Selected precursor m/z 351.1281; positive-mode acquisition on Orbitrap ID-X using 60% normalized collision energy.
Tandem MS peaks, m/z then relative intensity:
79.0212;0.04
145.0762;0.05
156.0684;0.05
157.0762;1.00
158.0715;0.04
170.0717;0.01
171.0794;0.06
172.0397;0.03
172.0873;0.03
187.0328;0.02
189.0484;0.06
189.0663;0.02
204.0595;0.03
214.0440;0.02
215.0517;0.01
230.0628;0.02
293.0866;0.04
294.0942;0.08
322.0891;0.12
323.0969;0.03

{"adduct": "[M+H]+", "neutral_mass": "350.1201", "formula": "C19H18N4OS", "precursor_ion": "C19H19N4OS+", "class": "Organoheterocyclic compounds / Imidazopyridines", "groups": "aniline nitrogen; benzene ring; pyridine; imidazole; thiazole", "smiles": "CCOc1ccc(Nc2nc(-c3c(C)nc4ccccn34)cs2)cc1"}
